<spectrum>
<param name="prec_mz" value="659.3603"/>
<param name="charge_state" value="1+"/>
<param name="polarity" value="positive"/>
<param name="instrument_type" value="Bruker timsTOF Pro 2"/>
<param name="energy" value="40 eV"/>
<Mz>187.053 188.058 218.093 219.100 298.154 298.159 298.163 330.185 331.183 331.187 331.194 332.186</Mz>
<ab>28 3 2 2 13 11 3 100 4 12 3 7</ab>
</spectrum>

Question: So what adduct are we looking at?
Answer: [2M+H]+
Question: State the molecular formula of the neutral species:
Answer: C15H27N3O3S
Question: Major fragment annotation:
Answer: 330.185 C15H28N3O3S+; 187.053 C7H11N2O2S+
Question: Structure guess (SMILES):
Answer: CCn1nc(C)c(S(=O)(=O)N(C)C2CCC(OC)CC2)c1C
Question: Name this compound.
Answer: 1-ethyl-N-(4-methoxycyclohexyl)-N,3,5-trimethyl-1H-pyrazole-4-sulfonamide
